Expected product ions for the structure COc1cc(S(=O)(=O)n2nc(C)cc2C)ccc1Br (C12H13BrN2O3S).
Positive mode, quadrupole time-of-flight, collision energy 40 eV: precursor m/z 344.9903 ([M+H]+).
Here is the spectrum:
78.047:100 154.949:83 169.936:41 184.961:63 200.955:48
Ion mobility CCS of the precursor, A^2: 165.6
